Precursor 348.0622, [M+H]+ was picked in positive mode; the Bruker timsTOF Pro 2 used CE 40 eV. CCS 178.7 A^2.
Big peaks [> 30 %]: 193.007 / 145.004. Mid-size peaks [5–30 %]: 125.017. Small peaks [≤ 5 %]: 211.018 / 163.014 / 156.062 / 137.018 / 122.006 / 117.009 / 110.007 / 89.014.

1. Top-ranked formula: C16H11F2N3O2S
2. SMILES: CSc1[nH]c(=O)c(C(=O)N2CCc3c(F)cc(F)cc32)cc1C#N
